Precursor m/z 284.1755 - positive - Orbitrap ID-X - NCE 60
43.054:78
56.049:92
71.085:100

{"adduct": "[M+H-H2O]+", "candidate_formulas": "C17H23N3O2 (-0.8 ppm), C14H27ClF3N (+1.2 ppm), C10H20FN9O (+4.3 ppm); 10 CHNOPSFCl formulas within 5 ppm", "formula": "C17H23N3O2", "fragments": "71.085 C5H11+, 56.049 C3H6N+, 43.054 C3H7+", "smiles": "CCCC(C)C(=O)Nc1c(C)n(C)n(-c2ccccc2)c1=O", "name": "N-(1,5-dimethyl-3-oxo-2-phenyl-2,3-dihydro-1H-pyrazol-4-yl)-2-methylpentanamide"}
